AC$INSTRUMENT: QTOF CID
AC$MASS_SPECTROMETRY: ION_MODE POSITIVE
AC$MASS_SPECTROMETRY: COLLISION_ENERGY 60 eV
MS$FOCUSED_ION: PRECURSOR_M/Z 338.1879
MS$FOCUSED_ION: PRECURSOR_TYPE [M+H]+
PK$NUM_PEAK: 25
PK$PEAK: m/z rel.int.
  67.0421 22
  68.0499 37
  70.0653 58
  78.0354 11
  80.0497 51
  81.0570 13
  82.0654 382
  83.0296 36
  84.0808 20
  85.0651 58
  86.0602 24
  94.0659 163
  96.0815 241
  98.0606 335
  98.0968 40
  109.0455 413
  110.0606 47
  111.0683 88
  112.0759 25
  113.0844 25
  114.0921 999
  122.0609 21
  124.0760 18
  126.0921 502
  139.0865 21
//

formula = C17H24FN3O3
groups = amide; methoxy; tertiary amine; benzene ring; pyrrolidine; aryl fluoride
smiles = COCC1(C(N)=O)CCCN1CC(=O)N(C)Cc1ccccc1F
